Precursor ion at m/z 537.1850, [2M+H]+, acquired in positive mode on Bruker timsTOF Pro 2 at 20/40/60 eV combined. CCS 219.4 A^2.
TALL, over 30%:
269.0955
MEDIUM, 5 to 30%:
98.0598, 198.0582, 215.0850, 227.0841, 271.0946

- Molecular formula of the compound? C12H16N2O3S
- Which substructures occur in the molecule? lactam, sulfonamide, benzene ring
- Which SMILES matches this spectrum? Cc1ccc(S(=O)(=O)N2CCNC(=O)CC2)cc1
